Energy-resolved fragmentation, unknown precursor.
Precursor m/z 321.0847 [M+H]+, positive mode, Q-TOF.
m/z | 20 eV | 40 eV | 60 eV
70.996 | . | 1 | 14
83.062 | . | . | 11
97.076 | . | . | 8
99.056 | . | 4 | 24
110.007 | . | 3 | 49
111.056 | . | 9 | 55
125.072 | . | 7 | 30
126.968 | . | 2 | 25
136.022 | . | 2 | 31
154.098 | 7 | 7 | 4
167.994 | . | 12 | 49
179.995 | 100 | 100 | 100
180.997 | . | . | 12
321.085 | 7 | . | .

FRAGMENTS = 179.995 C8H6NS2+, 167.994 C7H6NS2+, 136.022 C7H6NS+, 125.072 C6H9N2O+, 111.056 C5H7N2O+, 110.007 C5H4NS+, 99.056 C4H7N2O+, 83.062 C4H7N2+
FORMULA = C14H16N4OS2
SMILES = s1c(CN2CCN3C(=O)NCC3C2)cnc1-c1cccs1
